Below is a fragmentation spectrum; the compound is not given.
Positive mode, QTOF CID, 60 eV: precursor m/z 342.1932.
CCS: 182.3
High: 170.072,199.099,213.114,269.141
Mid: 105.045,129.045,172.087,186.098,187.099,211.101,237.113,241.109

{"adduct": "[M+H]+", "formula": "C18H23N5O2", "smiles": "CNC(=O)CC1(O)CCCN(c2cc(C)nc(-c3ccccn3)n2)C1"}
